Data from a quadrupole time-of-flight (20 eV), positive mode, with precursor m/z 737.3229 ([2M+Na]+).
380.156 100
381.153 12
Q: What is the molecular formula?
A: C17H22F3N3O2
